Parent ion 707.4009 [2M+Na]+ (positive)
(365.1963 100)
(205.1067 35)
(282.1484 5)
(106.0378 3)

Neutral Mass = 342.2056
Formula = C19H26N4O2
Smiles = COC1CC(c2nncn2C)N(Cc2cccc3c2OC(C)(C)C3)C1
Instrument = Bruker timsTOF Pro 2
Collision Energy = 60 eV
Ccs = 248.2
